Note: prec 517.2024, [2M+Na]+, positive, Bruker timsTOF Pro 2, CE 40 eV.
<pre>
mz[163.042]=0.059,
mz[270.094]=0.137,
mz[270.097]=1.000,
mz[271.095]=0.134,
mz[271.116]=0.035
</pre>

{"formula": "C11H13N5O2", "precursor_ion": "C22H26N10NaO4+", "fragments": "270.097 C11H13N5NaO2+"}
